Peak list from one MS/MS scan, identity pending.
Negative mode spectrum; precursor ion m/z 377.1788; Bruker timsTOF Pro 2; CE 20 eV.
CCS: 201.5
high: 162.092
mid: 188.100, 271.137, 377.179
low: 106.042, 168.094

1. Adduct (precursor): [M-H]-
2. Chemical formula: C19H24F2N4O2
3. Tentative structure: CC(C)Cn1ncc(NC(=O)N2Cc3ccccc3OC(C)C2)c1C(F)F
